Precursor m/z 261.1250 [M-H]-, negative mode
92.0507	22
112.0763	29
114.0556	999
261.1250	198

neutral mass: 262.1317
candidate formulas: C14H18N2O3 (+2.0 ppm), C12H20F2N2S (+2.9 ppm), C9H18F4N2O2 (+7.0 ppm); 13 CHNOPSFCl formulas within 10 ppm
formula: C14H18N2O3
smiles: C(CC(=O)N1CCCC1C(=O)O)Cc1ccccn1
name: (2R)-1-[4-(pyridin-2-yl)butanoyl]pyrrolidine-2-carboxylic acid
instrument: Bruker timsTOF Pro 2
collision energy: stepped 20/40/60 eV
ccs: 161.3
